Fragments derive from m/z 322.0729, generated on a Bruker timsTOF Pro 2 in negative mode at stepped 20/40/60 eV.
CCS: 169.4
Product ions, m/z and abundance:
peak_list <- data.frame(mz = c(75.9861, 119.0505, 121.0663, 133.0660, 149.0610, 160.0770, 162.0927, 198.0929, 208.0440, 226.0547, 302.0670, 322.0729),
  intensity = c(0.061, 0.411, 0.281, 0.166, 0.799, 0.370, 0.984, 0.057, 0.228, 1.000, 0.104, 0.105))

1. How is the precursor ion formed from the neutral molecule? [M-H]-
2. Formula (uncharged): C13H16F3NO3S
3. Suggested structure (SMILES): CC1c2ccccc2OC1CNS(=O)(=O)CCC(F)(F)F
